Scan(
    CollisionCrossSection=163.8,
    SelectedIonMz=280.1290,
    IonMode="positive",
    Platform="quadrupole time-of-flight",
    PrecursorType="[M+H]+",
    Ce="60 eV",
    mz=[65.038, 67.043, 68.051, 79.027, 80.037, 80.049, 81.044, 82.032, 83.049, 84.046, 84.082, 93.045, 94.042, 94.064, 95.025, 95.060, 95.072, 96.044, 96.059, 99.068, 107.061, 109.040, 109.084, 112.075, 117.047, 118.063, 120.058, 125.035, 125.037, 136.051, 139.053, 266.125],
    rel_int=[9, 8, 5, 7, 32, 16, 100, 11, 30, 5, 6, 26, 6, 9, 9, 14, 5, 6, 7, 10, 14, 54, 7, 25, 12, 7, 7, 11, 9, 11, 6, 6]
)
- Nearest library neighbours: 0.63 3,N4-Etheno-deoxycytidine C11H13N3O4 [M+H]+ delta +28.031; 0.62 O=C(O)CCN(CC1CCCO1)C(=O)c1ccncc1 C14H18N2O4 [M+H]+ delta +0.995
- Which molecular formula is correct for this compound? C13H17N3O4
- Assign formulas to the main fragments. 109.040 C5H5N2O+; 81.044 C4H5N2+; 80.037 C4H4N2+
- Present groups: carboxylic acid; amide
- Connectivity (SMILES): O=C(O)CCN(CC1CCCO1)C(=O)c1ccnnc1
- Name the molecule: 3-{N-[(oxolan-2-yl)methyl]-1-(pyridazin-4-yl)formamido}propanoic acid
